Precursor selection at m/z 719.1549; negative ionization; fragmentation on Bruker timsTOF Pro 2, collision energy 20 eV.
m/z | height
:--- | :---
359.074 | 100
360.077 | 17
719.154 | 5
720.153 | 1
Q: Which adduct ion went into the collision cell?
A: [2M-H]-
Q: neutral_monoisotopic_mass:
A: 360.0814
Q: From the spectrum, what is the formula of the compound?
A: C14H20N2O5S2
Q: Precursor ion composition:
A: C28H39N4O10S4-
Q: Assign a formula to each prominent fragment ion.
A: 359.074 C14H19N2O5S2-
